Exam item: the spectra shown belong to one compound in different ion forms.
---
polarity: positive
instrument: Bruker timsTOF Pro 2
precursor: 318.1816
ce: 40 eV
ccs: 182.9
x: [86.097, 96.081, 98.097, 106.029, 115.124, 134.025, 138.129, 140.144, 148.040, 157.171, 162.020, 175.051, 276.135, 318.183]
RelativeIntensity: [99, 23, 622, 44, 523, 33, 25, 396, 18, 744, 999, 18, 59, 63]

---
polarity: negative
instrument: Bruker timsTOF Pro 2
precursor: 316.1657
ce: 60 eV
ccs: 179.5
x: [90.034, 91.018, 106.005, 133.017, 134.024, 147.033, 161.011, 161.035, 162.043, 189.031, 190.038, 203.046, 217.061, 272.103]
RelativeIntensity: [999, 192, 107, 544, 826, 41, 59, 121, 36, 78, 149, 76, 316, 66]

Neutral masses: 317.1743 from 318.1816 as [M+H]+, 317.1730 from 316.1657 as [M-H]-.
Formula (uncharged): C17H23N3O3. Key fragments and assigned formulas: from the [M+H]+ precursor, 162.020 C8H4NO3+; 157.171 C9H21N2+; 140.144 C9H18N+; 115.124 C6H15N2+; 98.097 C6H12N+. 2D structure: CC(C)N1CCCC(CNC(=O)c2cccc3oc(=O)[nH]c23)C1. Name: 2-oxo-N-{[1-(propan-2-yl)piperidin-3-yl]methyl}-2,3-dihydro-1,3-benzoxazole-4-carboxamide.
